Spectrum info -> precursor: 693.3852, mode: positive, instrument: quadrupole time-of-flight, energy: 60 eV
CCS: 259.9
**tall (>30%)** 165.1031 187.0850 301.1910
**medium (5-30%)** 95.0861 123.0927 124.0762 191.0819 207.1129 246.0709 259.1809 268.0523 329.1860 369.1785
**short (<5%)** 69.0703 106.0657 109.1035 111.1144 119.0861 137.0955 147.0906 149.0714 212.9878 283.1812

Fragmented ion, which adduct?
[2M+H]+
What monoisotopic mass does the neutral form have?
346.1893
Give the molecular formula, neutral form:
C19H26N2O4
Annotate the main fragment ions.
301.1910 C18H25N2O2+, 191.0819 C10H11N2O2+, 165.1031 C9H13N2O+
Which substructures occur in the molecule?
carboxylic acid; amide; benzene ring
Connectivity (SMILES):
CC(=O)Nc1cc(NC(=O)CC2(C(=O)O)CCCCCC2)ccc1C
